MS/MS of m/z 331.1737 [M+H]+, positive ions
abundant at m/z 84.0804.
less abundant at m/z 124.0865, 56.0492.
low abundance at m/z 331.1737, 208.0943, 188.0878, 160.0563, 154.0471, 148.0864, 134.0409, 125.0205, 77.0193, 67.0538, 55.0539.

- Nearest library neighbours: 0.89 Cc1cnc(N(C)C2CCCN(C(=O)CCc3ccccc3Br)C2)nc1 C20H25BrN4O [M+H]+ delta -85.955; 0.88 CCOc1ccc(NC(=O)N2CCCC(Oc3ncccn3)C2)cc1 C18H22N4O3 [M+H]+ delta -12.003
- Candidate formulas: C17H27FO3S (-0.2 ppm), C15H21F3N4O (-1.0 ppm), C13H26N6S2 (+1.2 ppm), C14H28F2O4S (-3.7 ppm), C10H24F2N6O2S (+4.5 ppm); 22 CHNOPSFCl formulas within 5 ppm
- Best-fit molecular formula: C15H21F3N4O
- Parent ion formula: C15H22F3N4O+
- Major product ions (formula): 208.0943 C9H13F3NO+, 148.0864 C8H10N3+, 124.0865 C6H10N3+, 84.0804 C5H10N+, 56.0492 C3H6N+
- Enter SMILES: Cc1cnc(N(C)C2CCCN(C(=O)CCC(F)(F)F)C2)nc1
- Instrument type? Orbitrap ID-X
- Which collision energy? NCE 60%
